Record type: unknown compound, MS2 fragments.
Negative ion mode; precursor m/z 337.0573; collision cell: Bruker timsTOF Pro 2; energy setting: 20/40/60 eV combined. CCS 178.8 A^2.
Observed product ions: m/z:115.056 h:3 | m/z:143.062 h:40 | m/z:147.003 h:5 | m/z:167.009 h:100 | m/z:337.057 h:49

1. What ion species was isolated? [M-H]-
2. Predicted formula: C17H11FN4OS
3. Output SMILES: O=C(Nc1nc2ccc(F)cc2s1)c1c[nH]nc1-c1ccccc1
4. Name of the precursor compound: N-(6-fluoro-1,3-benzothiazol-2-yl)-3-phenyl-1H-pyrazole-4-carboxamide
